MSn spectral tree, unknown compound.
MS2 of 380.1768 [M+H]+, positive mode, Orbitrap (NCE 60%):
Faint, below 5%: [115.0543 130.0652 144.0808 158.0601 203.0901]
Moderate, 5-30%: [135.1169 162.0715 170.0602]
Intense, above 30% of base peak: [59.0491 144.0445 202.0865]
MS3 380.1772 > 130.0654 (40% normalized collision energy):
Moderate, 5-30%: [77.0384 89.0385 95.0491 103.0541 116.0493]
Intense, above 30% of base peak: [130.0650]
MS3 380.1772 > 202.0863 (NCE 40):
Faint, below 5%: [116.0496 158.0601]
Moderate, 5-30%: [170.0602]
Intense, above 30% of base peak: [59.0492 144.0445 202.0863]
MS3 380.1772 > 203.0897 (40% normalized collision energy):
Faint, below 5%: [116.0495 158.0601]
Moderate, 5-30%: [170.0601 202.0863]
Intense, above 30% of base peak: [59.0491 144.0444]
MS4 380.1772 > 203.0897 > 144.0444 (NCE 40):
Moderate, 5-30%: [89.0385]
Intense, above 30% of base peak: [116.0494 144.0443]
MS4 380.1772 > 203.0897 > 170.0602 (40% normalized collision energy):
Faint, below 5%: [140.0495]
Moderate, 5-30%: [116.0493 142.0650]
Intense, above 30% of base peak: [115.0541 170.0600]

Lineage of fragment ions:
C22H23FN3O2+ -(C13H15FN2O2)-> C9H8N+
C22H23FN3O2+ -(C10H11FN2)-> C12H12NO2+
Which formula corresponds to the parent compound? C22H22FN3O2
Likely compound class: Organoheterocyclic compounds > Indoles and derivatives > Indolecarboxylic acids and derivatives
Give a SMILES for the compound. COCCn1cc(C(=O)NCCc2c[nH]c3ccc(F)cc23)c2ccccc21
